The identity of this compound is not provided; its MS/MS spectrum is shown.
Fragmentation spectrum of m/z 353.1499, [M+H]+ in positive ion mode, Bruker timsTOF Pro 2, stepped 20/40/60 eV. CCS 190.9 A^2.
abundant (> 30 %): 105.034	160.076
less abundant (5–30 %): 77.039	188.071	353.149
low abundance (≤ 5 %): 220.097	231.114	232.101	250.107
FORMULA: C20H20N2O4
SMILES: C(=O)(Nc1ccc2c(c1)OCCCO2)C1CCN1C(=O)c1ccccc1
